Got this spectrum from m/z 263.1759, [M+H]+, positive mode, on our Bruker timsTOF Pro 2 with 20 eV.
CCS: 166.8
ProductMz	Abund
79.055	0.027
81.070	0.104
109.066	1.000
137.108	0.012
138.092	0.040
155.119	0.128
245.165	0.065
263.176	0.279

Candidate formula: C15H22N2O2. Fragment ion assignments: 245.165 C15H21N2O+; 155.119 C8H15N2O+; 138.092 C8H12NO+; 109.066 C7H9O+; 81.070 C6H9+. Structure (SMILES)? O=C1CCC(NC(=O)C2C3CCCC32)C2(CCC2)N1.
